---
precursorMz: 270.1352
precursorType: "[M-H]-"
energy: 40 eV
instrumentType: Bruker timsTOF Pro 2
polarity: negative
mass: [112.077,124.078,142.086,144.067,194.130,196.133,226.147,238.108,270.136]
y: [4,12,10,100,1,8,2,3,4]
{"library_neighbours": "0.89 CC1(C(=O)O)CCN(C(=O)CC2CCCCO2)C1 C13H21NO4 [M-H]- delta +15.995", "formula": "C13H21NO5", "smiles": "COC1(C(=O)O)CCN(C(=O)CCC2CCCO2)C1", "name": "3-methoxy-1-[3-(oxolan-2-yl)propanoyl]pyrrolidine-3-carboxylic acid"}
